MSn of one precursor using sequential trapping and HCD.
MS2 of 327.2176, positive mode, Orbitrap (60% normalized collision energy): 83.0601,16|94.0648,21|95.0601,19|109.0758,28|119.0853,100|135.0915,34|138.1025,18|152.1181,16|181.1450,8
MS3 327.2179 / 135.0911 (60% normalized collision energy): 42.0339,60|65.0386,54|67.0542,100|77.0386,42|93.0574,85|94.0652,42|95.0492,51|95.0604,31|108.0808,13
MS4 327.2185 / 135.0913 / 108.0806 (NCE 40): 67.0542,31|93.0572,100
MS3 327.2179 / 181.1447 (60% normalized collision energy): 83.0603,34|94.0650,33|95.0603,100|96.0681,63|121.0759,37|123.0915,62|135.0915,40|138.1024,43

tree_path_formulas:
C19H27N4O+, minus C11H16N2O gives C8H11N2+, minus CHN gives C7H10N+
C19H27N4O+, minus C10H10O gives C9H17N4+
{"adduct": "[M+H]+", "formula": "C19H26N4O", "smiles": "CCc1cccc(CC(=O)NCC2CNCC2c2cncn2C)c1"}
